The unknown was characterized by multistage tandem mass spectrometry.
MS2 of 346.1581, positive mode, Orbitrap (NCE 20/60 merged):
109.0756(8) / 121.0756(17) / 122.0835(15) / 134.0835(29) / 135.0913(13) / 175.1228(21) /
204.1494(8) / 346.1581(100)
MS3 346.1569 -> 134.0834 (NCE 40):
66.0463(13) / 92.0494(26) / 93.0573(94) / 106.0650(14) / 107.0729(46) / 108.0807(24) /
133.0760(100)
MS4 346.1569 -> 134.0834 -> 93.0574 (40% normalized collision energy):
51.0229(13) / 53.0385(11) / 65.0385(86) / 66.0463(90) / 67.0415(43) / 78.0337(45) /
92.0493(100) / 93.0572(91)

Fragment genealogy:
C18H24N3O2S+ -(C10H14NO2S)-> C8H10N2+ -(C2H3N)-> C6H7N+
adduct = [M+H]+
formula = C18H23N3O2S
smiles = Cc1cc(N2CCC(CNS(=O)(=O)c3ccccc3)CC2)ccn1
